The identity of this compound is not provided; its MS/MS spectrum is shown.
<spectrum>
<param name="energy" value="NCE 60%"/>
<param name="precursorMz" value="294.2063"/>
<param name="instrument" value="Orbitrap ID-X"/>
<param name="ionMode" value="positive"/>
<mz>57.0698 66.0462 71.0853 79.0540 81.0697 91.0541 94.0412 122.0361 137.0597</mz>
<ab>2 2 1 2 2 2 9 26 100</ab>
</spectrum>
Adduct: [M+H]+
Formula: C17H27NO3
Class: Benzenoids > Phenols > Methoxyphenols
Name: Nonivamide
Smiles: CCCCCCCCC(=O)NCc1ccc(O)c(OC)c1
